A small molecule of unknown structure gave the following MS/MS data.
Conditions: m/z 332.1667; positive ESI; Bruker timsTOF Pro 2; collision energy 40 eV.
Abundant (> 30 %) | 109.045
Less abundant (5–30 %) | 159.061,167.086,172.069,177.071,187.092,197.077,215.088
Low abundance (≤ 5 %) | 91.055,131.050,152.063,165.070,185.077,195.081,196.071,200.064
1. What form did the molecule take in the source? [M+H]+
2. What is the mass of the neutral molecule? 331.1584
3. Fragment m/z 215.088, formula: C14H12FO+
4. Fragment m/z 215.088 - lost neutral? C5H11NO2
5. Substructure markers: 109.045 = fluorobenzyl; 91.055 = benzyl/tropylium
6. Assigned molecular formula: C19H22FNO3
7. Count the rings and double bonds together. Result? 9
8. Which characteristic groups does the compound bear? carboxylic acid, secondary amine, benzene ring, aryl fluoride
9. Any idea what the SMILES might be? c1ccc(CNC(C(=O)O)C(C)C)cc1OCc1ccccc1F
